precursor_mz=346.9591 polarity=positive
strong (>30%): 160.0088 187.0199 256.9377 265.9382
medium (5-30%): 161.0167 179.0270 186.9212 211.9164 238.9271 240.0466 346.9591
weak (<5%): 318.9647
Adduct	[M+H]+
Formula	C13H7BrN4OS
Precursor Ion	C13H8BrN4OS+
Fragments	318.9647 C12H8BrN4S+; 240.0466 C12H8N4S+
Groups	furan, thiophene, pyrimidine, aryl bromide
Smiles	Brc1ccc(-c2ccnc3nc(-c4ccco4)nn23)s1
Instrument	Orbitrap ID-X
Collision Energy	60% (normalized)
